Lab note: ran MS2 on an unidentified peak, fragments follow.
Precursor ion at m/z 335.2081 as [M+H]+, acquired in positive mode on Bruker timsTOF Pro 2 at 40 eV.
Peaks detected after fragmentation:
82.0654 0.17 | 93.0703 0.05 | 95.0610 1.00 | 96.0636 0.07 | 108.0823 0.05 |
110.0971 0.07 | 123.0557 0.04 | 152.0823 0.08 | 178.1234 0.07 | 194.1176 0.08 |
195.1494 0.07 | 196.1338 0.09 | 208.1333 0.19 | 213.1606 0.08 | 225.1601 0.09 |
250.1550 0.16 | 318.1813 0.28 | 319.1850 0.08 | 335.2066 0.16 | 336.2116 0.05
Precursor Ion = C17H27N4O3+
Fragments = 318.1813 C17H24N3O3+, 250.1550 C13H20N3O2+, 225.1601 C12H21N2O2+, 208.1333 C12H18NO2+, 196.1338 C11H18NO2+, 194.1176 C11H16NO2+, 95.0610 C5H7N2+, 82.0654 C5H8N+
Neutral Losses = H3N (ammonia) to 318.1813
Formula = C17H26N4O3
Groups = amide, piperidine, pyrazole
Name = (2R,3R)-2-({1-[2-(5-methyl-1H-pyrazol-1-yl)acetyl]piperidin-4-yl}methyl)oxolane-3-carboxamide
Smiles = N1(C(=O)Cn2nccc2C)CCC(CC2OCCC2C(N)=O)CC1
